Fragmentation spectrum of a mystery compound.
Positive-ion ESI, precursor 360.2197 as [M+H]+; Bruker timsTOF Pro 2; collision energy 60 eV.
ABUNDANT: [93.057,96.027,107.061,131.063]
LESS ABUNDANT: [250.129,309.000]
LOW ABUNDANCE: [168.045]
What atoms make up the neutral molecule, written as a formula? C19H26FN5O. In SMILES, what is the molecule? CCN1C(=O)CCC(CNC(C)c2cncc(F)c2)C1c1cnn(C)c1.
